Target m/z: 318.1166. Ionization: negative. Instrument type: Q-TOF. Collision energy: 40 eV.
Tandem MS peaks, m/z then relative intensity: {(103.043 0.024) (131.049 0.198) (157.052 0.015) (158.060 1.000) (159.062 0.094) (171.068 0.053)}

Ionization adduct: [M-H]-. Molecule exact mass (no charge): 319.1233. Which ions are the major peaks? 171.068 C9H7N4-; 158.060 C8H6N4-. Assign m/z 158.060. C8H6N4-. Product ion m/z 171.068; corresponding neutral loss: C9H6FN. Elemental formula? C18H14FN5. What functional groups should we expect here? aniline nitrogen, benzene ring, pyridine, aryl fluoride. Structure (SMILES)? c12cccnc1c(CNc1cccc(-c3nnc[nH]3)c1)cc(F)c2. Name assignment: N-[(6-fluoroquinolin-8-yl)methyl]-3-(4H-1,2,4-triazol-3-yl)aniline.
